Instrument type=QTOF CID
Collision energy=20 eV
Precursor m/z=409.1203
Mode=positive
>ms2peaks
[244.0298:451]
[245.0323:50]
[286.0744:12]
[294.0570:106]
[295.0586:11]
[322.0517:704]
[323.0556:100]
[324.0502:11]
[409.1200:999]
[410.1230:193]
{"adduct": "[M+H]+", "formula": "C19H22Cl2N4O2", "smiles": "O=C(Nc1cc2n(n1)CCCC2)C(c1ccc(Cl)cc1Cl)N1CCOCC1"}
